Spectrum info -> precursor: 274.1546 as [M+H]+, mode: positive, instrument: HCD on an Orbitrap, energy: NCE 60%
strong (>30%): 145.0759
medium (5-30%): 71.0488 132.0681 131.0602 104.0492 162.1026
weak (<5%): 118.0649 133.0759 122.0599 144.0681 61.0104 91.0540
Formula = C15H19N3O2
Smiles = O=C(CC1CCCO1)NCCc1c[nH]c2ncccc12
